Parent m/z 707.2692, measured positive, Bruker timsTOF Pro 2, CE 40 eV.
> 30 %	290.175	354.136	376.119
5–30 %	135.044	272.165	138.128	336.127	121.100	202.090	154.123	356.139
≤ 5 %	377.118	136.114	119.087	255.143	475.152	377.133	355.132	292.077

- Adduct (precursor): [2M+H]+
- Neutral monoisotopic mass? 353.1297
- Anyone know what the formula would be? C17H23NO5S
- Peak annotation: 354.136 C17H24NO5S+, 336.127 C17H22NO4S+, 138.128 C9H16N+, 135.044 C8H7O2+, 121.100 C9H13+
- Best-matching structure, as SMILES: O=C(O)c1cccc(CS(=O)(=O)NCC2CCC3(CCCC3)O2)c1
